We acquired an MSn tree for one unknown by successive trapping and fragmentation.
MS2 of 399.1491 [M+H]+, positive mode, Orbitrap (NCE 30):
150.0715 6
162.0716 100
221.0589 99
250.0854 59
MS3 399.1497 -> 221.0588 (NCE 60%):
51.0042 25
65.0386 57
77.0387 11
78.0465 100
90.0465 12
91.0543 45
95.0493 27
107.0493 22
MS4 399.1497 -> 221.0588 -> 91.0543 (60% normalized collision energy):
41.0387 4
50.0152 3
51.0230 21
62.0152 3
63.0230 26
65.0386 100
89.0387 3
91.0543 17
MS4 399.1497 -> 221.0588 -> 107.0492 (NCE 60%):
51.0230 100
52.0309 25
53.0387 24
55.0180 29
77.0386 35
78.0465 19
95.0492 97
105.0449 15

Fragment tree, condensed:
C20H20F5N2O+ -(C10H11FN2)-> C10H9F4O+ -(C3H2F4O)-> C7H7+
C20H20F5N2O+ -(C10H11FN2)-> C10H9F4O+ -(C3H2F4)-> C7H7O+
Question: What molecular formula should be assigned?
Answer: C20H19F5N2O
Question: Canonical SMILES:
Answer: Fc1ccc2c(CCNCc3cccc(OCC(F)(F)C(F)F)c3)c[nH]c2c1
Question: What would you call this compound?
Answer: Idalopirdine
